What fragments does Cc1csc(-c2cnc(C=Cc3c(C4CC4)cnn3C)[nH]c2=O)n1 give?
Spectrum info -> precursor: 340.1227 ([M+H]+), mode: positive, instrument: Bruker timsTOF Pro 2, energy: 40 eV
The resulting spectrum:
112.0227:158 124.0223:20 132.0690:29[C8H8N2+] 133.0766:34[C8H9N2+] 139.0332:999 147.0925:170[C9H11N2+] 167.0283:154 174.1039:22
Collision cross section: 187.3
